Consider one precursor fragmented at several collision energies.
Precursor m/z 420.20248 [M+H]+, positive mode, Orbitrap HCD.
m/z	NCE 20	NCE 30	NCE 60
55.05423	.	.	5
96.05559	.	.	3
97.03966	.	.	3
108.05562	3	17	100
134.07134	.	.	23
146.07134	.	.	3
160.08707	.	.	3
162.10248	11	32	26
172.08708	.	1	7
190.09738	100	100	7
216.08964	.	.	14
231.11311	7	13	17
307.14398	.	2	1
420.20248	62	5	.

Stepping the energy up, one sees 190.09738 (C10H12N3O+) lose its lead to 108.05562 (C5H6N3+).
Question: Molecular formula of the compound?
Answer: C23H25N5O3
Question: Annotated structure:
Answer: n1ccnc(N2CCC(C(=O)Nc3cccc(-c4cc(OC)cc(OC)c4)n3)CC2)c1
